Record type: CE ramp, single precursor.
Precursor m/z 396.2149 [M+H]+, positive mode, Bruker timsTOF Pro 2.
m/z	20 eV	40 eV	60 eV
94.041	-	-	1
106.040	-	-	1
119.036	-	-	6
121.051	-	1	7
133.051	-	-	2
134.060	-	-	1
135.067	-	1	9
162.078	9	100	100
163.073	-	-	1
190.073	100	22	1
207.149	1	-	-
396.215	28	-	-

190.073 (C8H8N5O+) rules the low-energy spectrum, and 162.078 (C7H8N5+) rules the high-energy one.
{"fragments": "190.073 C8H8N5O+; 162.078 C7H8N5+", "formula": "C20H25N7O2", "smiles": "COc1cccc(N2CCC(CNC(=O)CN(C)c3ncnc4nc[nH]c34)C2)c1"}
